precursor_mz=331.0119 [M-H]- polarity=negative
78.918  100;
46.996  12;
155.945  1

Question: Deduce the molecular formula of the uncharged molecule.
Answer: C12H17BrN2O2S
Question: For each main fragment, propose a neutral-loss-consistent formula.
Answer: 78.918 Br-, 46.996 CH3S-
Question: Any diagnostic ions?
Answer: 78.918 = bromide
Question: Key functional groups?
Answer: amide, methoxy, thioether, pyridine, aryl bromide
Question: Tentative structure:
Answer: COC(CCSC)CNC(=O)c1cncc(Br)c1
Question: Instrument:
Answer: Orbitrap ID-X
Question: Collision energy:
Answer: 60% (normalized)
